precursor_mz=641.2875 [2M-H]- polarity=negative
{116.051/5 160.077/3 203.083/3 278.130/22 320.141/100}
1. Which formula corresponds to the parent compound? C19H19N3O2
2. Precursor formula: C38H37N6O4-
3. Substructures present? amide; benzene ring; indole
4. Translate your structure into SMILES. CC(=O)Nc1cccc(C(C)NC(=O)c2cc3ccccc3[nH]2)c1
5. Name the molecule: N-[1-(3-acetamidophenyl)ethyl]-1H-indole-2-carboxamide
6. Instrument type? Bruker timsTOF Pro 2
7. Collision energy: 20/40/60 eV combined
8. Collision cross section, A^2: 237.6
